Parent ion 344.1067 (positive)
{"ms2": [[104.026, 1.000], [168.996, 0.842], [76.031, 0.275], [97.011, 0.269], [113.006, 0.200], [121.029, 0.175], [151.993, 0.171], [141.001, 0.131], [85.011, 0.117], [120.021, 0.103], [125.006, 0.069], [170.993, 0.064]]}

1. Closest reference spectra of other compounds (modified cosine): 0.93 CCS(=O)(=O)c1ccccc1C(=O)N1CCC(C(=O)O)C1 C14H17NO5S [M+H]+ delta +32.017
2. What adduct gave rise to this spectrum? [M+H]+
3. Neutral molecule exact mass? 343.0991
4. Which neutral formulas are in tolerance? C10H17N9OS2 (-0.9 ppm), C17H17N3O3S (+1.1 ppm), C13H19ClN5O2P (+8.6 ppm); 76 CHNOPSFCl formulas within 10 ppm
5. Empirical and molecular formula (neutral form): C17H17N3O3S
6. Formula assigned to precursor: C17H18N3O3S+
7. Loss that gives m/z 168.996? C10H13N3
8. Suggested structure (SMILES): C(CC)S(=O)(=O)c1ccccc1C(=O)Nc1nc2ccccc2[nH]1
9. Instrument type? Bruker timsTOF Pro 2
10. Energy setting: 60 eV
11. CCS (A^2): 172.8
